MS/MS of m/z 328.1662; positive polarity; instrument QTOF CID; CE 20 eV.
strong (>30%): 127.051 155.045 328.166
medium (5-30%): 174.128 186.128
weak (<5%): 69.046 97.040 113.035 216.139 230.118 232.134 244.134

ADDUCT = [M+H]+
FORMULA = C18H21N3O3
FRAGMENTS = 186.128 C13H16N+, 155.045 C6H7N2O3+, 127.051 C5H7N2O2+
GROUPS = amide, benzene ring
SMILES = Cc1noc(COCC(=O)N2CC3(CCCC3)c3ccccc32)n1
